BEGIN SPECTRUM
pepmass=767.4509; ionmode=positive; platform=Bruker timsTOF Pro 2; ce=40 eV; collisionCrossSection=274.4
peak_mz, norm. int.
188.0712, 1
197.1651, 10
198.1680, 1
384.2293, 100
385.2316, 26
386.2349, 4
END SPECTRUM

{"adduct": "[2M+H]+", "neutral_mass": "383.2209", "formula": "C22H29N3O3", "fragments": "384.2293 C22H30N3O3+; 197.1651 C11H21N2O+", "smiles": "c1c(OC)ccc2[nH]cc(CC(=O)N3CCC(CN4CCCCC4=O)CC3)c12"}
